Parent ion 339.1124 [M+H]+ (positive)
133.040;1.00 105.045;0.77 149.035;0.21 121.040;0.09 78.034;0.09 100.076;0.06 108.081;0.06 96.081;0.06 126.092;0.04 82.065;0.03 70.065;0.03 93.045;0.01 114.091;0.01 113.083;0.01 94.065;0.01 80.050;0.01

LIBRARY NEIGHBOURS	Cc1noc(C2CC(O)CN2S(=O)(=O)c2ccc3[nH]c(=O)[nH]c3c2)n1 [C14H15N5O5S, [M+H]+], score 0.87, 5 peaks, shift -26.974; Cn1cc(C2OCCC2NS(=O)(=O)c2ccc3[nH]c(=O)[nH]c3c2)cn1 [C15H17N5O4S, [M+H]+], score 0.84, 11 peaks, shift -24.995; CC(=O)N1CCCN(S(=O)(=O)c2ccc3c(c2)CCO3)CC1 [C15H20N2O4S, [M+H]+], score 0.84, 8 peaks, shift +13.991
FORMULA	C14H18N4O4S
FRAGMENTS	133.040 C7H5N2O+; 108.081 C7H10N+; 105.045 C6H5N2+; 100.076 C5H10NO+; 78.034 C5H4N+
DIAGNOSTIC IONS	70.065 = pyrrolinium (proline/pyrrolidine immonium)
GROUPS	alcohol, tertiary amine, sulfonamide, benzene ring, pyrrolidine, imidazole
SMILES	O=c1[nH]c2ccc(S(=O)(=O)N3CC(N4CCC(O)C4)C3)cc2[nH]1
INSTRUMENT	Bruker timsTOF Pro 2
COLLISION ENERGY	60 eV
CCS	181.0
